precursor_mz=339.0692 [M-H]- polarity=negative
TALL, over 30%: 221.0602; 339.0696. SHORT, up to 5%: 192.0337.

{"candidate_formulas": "C14H17ClN4O2S (+1.2 ppm), C12H13FN6O3S (+3.2 ppm), C9H19F3N2O4S2 (+7.8 ppm), C10H21N4O3PS2 (-8.2 ppm), C14H22ClFO2S2 (+9.1 ppm); 108 CHNOPSFCl formulas within 10 ppm", "formula": "C14H17ClN4O2S", "smiles": "C=CCCS(=O)(=O)NCCc1nc(-c2ccc(Cl)cc2)n[nH]1", "instrument": "Bruker timsTOF Pro 2", "collision_energy": "20 eV", "ccs": "175.2"}
